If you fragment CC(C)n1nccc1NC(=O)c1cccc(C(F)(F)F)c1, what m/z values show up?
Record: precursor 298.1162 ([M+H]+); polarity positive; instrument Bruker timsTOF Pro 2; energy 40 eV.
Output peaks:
110.036 2
145.027 13
173.021 50
236.063 3
238.059 100
256.069 4
Ion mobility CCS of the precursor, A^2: 168.9
